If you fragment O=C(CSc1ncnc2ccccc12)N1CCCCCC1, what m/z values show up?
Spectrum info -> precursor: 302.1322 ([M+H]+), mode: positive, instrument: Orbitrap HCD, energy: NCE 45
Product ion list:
strong (>30%): 98.0963 [C6H12N+]
medium (5-30%): 55.0541 [C4H7+] 62.0183 83.0854 [C6H11+] 112.1119 [C7H14N+] 126.0912 [C7H12NO+] 131.0603 [C8H7N2+] 156.0841 [C8H14NS+] 175.0326 [C9H7N2S+] 203.0275 [C10H7N2OS+]
weak (<5%): 44.0495 [C2H6N+] 70.0649 [C4H8N+] 81.0697 [C6H9+] 100.1120 [C6H14N+] 140.1070 [C8H14NO+] 302.1329 [C16H20N3OS+]
